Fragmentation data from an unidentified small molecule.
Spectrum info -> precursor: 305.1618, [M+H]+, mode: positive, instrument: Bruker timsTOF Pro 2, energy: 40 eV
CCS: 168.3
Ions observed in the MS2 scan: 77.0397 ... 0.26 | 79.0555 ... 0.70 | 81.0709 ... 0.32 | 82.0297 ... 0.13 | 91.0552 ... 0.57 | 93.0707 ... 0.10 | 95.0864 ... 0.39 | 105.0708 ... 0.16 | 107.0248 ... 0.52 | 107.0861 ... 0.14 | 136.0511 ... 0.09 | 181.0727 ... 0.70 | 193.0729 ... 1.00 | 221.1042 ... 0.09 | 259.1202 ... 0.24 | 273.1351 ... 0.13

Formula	C15H20N4O3
Smiles	Cn1c(N2CCCC23CCOCC3)c(C#N)c(=O)n(C)c1=O
